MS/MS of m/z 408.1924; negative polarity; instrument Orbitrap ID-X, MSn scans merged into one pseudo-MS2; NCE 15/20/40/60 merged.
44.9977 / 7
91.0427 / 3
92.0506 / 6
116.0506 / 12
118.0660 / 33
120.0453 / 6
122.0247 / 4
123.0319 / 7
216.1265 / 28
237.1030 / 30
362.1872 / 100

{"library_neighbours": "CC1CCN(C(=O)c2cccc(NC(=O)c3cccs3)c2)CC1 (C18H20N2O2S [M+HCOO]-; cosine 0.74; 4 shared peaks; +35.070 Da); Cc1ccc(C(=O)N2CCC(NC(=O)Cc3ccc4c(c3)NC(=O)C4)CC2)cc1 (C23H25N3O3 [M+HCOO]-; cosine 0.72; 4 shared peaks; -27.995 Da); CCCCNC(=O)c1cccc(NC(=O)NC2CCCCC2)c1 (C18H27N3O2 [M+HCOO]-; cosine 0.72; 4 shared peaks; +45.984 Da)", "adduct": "[M+HCOO]-", "neutral_mass": "363.1947", "formula": "C22H25N3O2", "fragments": "362.1872 C22H24N3O2-, 237.1030 C15H13N2O-, 216.1265 C13H16N2O-, 118.0660 C8H8N-, 116.0506 C8H6N-", "groups": "amide; secondary amine; benzene ring; pyrrolidine", "smiles": "O=C(CCC1CCNC1)Nc1ccc(C(=O)N2CCc3ccccc32)cc1"}
